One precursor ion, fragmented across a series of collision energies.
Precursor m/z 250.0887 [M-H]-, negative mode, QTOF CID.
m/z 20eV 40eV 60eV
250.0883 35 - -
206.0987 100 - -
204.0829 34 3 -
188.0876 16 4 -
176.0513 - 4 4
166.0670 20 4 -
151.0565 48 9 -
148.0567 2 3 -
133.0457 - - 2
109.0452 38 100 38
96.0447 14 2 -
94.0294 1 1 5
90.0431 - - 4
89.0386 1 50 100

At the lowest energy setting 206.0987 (C12H13FNO-) is the base peak; at the highest, 89.0386 (C7H5-) is.
- Which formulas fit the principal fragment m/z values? 206.0987 C12H13FNO-; 204.0829 C12H11FNO-; 188.0876 C12H11FN-; 166.0670 C9H9FNO-; 151.0565 C9H8FO-; 109.0452 C7H6F-; 96.0447 C5H6NO-; 89.0386 C7H5-
- What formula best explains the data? C13H14FNO3
- Give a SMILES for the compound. Cc1ccc(C(=O)N(CC(=O)O)C2CC2)cc1F
- So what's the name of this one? 2-[N-cyclopropyl-1-(3-fluoro-4-methylphenyl)formamido]acetic acid
